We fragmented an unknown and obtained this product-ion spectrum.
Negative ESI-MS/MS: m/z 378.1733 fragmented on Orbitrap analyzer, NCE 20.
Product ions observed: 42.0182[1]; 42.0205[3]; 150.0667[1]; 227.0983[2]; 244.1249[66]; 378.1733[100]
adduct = [M-H]-
neutral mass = 379.1808
fragments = 244.1249 C14H15FN3-
formula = C21H22FN5O
smiles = n1cncc(CCC(=O)N2CCCCC2c2ncc(-c3cccc(F)c3)[nH]2)c1
name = 1-{2-[4-(3-fluorophenyl)-1H-imidazol-2-yl]piperidin-1-yl}-3-(pyrimidin-5-yl)propan-1-one
